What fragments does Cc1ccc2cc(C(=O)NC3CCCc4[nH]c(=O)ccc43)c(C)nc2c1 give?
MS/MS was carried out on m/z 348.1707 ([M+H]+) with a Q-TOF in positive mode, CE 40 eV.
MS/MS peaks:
strong (over 30%): 156.081; 184.076; 201.103. medium (5 to 30%): 148.074. weak (up to 5%): 129.069; 186.092.
